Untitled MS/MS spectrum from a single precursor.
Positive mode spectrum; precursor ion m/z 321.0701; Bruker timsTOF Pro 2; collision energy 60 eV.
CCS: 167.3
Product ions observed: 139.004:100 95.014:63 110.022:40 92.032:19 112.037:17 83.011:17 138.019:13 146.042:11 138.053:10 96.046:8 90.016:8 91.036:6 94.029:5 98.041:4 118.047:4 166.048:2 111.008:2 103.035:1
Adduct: [M+H]+
Formula: C12H11F3N2O5
Smiles: O=C(O)c1ccc(C(=O)NC2CCN(CC(F)(F)F)C2=O)o1
Name: 5-{[2-oxo-1-(2,2,2-trifluoroethyl)pyrrolidin-3-yl]carbamoyl}furan-2-carboxylic acid
